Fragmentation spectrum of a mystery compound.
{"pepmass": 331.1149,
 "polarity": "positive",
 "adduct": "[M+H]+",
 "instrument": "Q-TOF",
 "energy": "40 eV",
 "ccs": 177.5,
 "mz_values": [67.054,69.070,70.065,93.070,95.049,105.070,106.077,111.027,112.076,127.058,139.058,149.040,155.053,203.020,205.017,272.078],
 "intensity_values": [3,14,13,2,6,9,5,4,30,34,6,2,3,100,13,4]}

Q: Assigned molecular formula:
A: C14H22N2O3S2
Q: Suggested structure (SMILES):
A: CC(C)(C)c1ccc(S(=O)(=O)NC2(CC(N)=O)CCC2)s1
